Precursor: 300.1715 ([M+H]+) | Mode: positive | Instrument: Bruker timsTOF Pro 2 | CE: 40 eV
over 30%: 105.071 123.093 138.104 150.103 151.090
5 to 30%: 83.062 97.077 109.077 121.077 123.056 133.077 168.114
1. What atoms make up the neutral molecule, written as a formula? C17H21N3O2
2. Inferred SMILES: Cc1ccccc1CC(=O)NC1CCOC1c1nccn1C
